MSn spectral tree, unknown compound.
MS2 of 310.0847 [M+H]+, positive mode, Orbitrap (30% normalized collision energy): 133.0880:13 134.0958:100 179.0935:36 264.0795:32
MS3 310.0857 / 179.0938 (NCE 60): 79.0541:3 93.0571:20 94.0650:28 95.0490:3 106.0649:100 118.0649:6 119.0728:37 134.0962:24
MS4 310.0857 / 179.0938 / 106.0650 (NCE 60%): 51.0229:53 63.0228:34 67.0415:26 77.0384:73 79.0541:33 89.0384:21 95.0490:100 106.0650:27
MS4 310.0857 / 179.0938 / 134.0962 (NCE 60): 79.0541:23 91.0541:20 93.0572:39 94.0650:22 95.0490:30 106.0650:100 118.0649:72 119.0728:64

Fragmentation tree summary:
C13H16N3O4S+, minus C3H3N2O2S gives C10H13NO2+, minus CHO2 gives C9H12N+
1. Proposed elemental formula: C13H15N3O4S
2. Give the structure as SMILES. CC(C)(C(=O)O)c1ccc(NS(=O)(=O)c2cnc[nH]2)cc1
